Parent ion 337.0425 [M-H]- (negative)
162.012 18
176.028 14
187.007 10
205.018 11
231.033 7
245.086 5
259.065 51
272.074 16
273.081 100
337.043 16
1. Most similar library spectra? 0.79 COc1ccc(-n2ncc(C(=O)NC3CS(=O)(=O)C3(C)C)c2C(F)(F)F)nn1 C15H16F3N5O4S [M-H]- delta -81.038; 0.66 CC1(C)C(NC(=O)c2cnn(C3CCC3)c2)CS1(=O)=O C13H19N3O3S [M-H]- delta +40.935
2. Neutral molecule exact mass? 338.0492
3. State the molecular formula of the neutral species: C15H15ClN2O3S
4. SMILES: CC1(C)C(NC(=O)c2ccnc3cc(Cl)ccc23)CS1(=O)=O
5. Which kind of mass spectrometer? Bruker timsTOF Pro 2
6. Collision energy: 20 eV
7. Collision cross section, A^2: 175.7
